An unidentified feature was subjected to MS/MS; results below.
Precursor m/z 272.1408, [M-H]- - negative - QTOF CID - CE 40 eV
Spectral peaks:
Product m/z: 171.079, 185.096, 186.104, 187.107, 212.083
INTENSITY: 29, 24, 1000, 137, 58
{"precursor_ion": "C15H18N3O2-", "formula": "C15H19N3O2", "smiles": "CCOCC(=O)Nc1cc(-c2cccc(C)c2C)n[nH]1", "name": "N-[3-(2,3-dimethylphenyl)-1H-pyrazol-5-yl]-2-ethoxyacetamide"}
